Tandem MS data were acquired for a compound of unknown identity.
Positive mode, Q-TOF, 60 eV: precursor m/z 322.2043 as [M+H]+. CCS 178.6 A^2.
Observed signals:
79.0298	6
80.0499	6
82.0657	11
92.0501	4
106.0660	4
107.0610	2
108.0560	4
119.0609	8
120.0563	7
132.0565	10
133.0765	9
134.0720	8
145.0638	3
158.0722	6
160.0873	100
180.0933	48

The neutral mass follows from [M+H]+ as 322.2043 - 1.0073 = 321.1970 Da.
formula_candidates=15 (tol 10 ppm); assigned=C16H24FN5O; error=+1.7 ppm; rdbe=7
Product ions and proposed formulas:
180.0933 C9H11FN3+, loss of C7H14N2O
160.0873 C9H10N3+, loss of C7H15FN2O
133.0765 C8H9N2+, loss of C8H16FN3O
119.0609 C7H7N2+, loss of C9H18FN3O
108.0560 C5H6N3+, loss of C11H19FN2O
82.0657 C5H8N+, loss of C11H17FN4O
80.0499 C5H6N+, loss of C11H19FN4O
Assign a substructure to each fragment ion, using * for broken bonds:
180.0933 *CC1CC(F)CN1c1ccncn1
160.0873 *CC1CC(*)CN1c1ccncn1
108.0560 *CN(*)c1ccncn1
Identified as CN(CC(=O)NCC1CC1)CC1CC(F)CN1c1ccncn1 (molecular formula C16H24FN5O).
